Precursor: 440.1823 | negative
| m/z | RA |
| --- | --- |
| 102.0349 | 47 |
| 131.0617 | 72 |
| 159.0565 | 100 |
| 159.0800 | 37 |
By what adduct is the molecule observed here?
[M+HCOO]-
What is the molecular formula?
C22H25N3O4
In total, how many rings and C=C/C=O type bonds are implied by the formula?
12
Tentative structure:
COc1ccccc1C(CNC(=O)Cn1cnc2ccccc2c1=O)OC(C)C
Identified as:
N-[2-(2-methoxyphenyl)-2-(propan-2-yloxy)ethyl]-2-(4-oxo-3,4-dihydroquinazolin-3-yl)acetamide
Instrument:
Bruker timsTOF Pro 2
CE:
40 eV
CCS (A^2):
207.3
